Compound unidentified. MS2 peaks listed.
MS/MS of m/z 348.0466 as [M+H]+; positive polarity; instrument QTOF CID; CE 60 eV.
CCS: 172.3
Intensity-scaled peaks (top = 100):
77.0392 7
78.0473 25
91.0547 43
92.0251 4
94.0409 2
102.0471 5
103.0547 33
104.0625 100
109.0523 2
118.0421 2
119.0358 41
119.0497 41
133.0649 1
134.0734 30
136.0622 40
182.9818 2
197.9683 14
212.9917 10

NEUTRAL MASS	347.0382
PRECURSOR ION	C14H15BrN5O+
FRAGMENTS	136.0622 C5H6N5+; 119.0358 C5H3N4+; 104.0625 C8H8+; 103.0547 C8H7+; 91.0547 C7H7+
DIAGNOSTIC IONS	136.0622 = protonated adenine, 91.0547 = benzyl/tropylium, 77.0392 = phenyl
FORMULA	C14H14BrN5O
RDBE	10
GROUPS	methoxy; aniline nitrogen; benzene ring; imidazole; pyrimidine; aryl bromide
SMILES	COc1cc(Br)ccc1C(C)Nc1ncnc2nc[nH]c12
